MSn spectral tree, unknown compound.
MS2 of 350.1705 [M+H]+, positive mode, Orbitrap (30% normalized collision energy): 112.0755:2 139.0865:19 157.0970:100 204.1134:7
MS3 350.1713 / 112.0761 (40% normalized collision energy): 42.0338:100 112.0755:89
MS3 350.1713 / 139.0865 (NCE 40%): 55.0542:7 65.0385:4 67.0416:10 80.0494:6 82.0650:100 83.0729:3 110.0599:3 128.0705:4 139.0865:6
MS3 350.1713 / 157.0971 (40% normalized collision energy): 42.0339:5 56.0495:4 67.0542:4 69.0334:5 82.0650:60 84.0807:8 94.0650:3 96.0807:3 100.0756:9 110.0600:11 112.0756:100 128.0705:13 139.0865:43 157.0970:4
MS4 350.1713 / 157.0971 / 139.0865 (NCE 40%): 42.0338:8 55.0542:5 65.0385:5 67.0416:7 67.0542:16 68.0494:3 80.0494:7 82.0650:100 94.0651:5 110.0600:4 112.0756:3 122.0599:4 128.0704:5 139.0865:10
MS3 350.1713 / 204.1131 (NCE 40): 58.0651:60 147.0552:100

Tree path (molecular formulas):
C17H24N3O5+, minus C11H14N2O4 gives C6H10NO+
C17H24N3O5+, minus C10H13NO4 gives C7H11N2O+
C17H24N3O5+, minus C10H11NO3 gives C7H13N2O2+, minus H2O gives C7H11N2O+
C17H24N3O5+, minus C6H10O4 gives C11H14N3O+
- Which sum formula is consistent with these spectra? C17H23N3O5
- Tentative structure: N1(CC(=O)N(C)c2ccccc2C(=O)OC)CCCC(O)(C(N)=O)C1
